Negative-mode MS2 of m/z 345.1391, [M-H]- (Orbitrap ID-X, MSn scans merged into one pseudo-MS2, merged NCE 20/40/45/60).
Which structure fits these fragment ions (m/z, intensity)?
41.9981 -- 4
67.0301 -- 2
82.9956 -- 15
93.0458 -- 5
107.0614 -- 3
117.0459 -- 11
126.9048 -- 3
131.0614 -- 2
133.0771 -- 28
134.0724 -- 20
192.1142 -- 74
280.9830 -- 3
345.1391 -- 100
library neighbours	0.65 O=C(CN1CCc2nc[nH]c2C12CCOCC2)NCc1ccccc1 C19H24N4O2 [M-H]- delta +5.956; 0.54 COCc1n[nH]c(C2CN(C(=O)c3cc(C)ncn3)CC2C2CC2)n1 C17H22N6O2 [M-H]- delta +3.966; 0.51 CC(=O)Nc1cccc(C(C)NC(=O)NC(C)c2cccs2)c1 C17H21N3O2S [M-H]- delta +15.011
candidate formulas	C17H22N4O2S (+0.1 ppm), C14H26ClF3N2S (+1.9 ppm), C10H25ClFN6O2P (+4.2 ppm), C14H28F2O3S2 (+4.6 ppm), C14H20F6N2O (-4.6 ppm); 34 CHNOPSFCl formulas within 5 ppm
formula	C17H22N4O2S
precursor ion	C17H21N4O2S-
groups	amide; tertiary amine; thiophene; imidazole
smiles	O=C(CN1CCc2[nH]cnc2C12CCOCC2)NCc1cccs1
